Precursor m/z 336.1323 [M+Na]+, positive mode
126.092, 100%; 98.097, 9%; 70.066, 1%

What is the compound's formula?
C17H19N3O3
MS2 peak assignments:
126.092 C7H12NO+; 98.097 C6H12N+
Which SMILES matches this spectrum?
O=C(OCCN1CCCCC1=O)c1c[nH]nc1-c1ccccc1
Instrument:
Bruker timsTOF Pro 2
Which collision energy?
40 eV
CCS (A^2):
176.1
